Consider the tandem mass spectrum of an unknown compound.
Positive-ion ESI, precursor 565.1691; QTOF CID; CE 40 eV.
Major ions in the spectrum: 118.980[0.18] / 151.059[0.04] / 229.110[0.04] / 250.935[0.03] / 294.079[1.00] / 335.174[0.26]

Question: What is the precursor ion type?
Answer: [2M+Na]+
Question: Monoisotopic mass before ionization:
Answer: 271.0892
Question: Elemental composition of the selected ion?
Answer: C26H26N10NaS2+
Question: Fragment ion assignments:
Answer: 294.079 C13H13N5NaS+; 151.059 C9H11S+
Question: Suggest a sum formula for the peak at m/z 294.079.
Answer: C13H13N5NaS+
Question: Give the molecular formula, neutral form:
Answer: C13H13N5S
Question: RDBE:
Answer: 10
Question: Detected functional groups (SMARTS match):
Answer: thioether; benzene ring
Question: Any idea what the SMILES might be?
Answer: c1cc(C)cc(CSc2ccc3nnnn3n2)c1C
